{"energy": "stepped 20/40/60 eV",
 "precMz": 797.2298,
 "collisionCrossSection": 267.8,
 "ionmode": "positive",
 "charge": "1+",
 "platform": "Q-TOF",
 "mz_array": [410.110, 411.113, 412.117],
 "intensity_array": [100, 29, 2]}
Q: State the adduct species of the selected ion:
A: [2M+Na]+
Q: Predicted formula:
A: C20H16F3N3O2
